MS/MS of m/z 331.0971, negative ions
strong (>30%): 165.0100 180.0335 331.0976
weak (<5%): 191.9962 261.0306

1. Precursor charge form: [M-H]-
2. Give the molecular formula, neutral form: C16H17ClN4O2
3. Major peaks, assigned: 180.0335 C8H7ClN3-
4. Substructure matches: amide, lactam, benzene ring, imidazole, aryl chloride
5. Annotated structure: Cn1c(NC(=O)C2CC(=O)N(C3CC3)C2)nc2cc(Cl)ccc21
6. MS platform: Bruker timsTOF Pro 2
7. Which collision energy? stepped 20/40/60 eV
8. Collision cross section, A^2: 182.7
